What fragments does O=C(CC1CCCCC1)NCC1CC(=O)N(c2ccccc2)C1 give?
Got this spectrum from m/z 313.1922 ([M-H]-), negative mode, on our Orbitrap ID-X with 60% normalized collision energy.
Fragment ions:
big peaks, over 30%:
41.9980 [CNO-]	92.0502 [C6H6N-]	140.1074 [C8H14NO-]
